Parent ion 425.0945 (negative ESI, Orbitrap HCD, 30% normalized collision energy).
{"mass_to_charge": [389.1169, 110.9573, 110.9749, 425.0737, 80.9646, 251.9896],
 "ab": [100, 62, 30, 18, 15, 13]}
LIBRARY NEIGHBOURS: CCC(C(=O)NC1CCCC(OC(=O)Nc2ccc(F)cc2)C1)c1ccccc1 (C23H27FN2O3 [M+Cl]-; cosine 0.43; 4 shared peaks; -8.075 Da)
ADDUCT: [M+Cl]-
FORMULA: C19H22N2O5S
PRECURSOR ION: C19H22ClN2O5S-
SMILES: COc1ccc(OC)c(S(=O)(=O)NCC2CC(=O)N(c3ccccc3)C2)c1
